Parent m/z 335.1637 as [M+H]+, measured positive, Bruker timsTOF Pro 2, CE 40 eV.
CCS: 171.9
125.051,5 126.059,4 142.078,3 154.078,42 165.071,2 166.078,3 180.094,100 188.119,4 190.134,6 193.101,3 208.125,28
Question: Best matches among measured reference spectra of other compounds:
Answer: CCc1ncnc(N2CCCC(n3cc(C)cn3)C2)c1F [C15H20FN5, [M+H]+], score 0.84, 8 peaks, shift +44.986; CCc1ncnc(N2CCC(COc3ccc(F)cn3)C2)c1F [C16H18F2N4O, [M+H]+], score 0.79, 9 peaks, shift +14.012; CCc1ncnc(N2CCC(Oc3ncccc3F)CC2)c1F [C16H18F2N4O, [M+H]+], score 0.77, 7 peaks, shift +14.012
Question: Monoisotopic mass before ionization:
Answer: 334.1554
Question: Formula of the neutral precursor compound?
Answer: C15H19FN6O2
Question: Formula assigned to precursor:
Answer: C15H20FN6O2+
Question: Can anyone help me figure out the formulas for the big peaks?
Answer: 208.125 C11H15FN3+, 180.094 C9H11FN3+, 154.078 C7H9FN3+
Question: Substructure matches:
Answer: ester, methoxy, piperidine, pyrimidine, aryl fluoride
Question: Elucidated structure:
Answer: CCc1ncnc(N2CCCC(n3cc(C(=O)OC)nn3)C2)c1F
